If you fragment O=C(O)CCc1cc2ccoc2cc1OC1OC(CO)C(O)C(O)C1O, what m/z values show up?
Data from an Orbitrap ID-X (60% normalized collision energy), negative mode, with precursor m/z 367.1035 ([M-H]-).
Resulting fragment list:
105.0710 11
133.0661 3
146.0374 6
151.0765 17
159.0452 6
161.0608 100
187.0399 9
